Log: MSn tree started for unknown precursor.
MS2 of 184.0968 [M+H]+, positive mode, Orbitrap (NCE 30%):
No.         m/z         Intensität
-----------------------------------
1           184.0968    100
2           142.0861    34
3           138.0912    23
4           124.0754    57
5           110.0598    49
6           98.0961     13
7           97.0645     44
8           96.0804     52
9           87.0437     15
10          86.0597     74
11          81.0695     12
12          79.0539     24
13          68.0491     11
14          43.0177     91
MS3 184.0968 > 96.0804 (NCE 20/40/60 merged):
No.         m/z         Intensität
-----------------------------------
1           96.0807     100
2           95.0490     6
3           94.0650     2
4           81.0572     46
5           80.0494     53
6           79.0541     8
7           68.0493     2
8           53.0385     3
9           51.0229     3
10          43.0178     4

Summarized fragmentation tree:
C9H14NO3+ -(C3H4O3)-> C6H10N+
Q: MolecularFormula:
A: C9H13NO3
Q: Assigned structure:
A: Cc1noc(C)c1CC(C)C(=O)O
